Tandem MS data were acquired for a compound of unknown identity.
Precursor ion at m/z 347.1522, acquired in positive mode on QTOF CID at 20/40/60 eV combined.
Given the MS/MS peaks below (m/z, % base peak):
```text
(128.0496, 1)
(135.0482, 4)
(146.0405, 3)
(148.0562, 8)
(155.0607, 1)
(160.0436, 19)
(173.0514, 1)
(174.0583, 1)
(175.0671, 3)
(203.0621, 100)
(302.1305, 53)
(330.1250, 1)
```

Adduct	[M+H]+
Neutral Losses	CH3NO (formamide (or NH3 + CO)) to 302.1305
Formula	C17H19FN4O3
Smiles	COC1CC(C(N)=O)N(C(=O)c2ccn(-c3ccc(F)cc3C)n2)C1
Name	(2S,4S)-1-[1-(4-fluoro-2-methylphenyl)-1H-pyrazole-3-carbonyl]-4-methoxypyrrolidine-2-carboxamide
